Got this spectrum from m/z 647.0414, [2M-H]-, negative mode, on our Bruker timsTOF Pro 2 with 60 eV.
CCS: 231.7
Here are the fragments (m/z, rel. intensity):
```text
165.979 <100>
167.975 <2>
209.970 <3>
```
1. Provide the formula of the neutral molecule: C13H12N2O4S2
2. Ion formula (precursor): C26H23N4O8S4-
3. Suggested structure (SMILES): O=C(O)C1COCCN1C(=O)c1cnc(-c2cccs2)s1
